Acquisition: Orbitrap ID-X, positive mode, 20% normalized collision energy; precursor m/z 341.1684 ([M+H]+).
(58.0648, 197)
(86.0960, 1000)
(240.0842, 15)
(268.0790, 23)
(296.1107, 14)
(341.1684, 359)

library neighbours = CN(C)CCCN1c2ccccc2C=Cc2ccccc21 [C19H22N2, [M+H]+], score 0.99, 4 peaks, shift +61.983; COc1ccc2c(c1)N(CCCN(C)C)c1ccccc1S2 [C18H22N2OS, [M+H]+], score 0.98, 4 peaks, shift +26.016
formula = C20H24N2OS
fragments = 86.0960 C5H12N+; 58.0648 C3H8N+
class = Benzothiazines / Phenothiazines
smiles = CCC(=O)c1ccc2c(c1)N(CCCN(C)C)c1ccccc1S2
name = Propionylpromazine
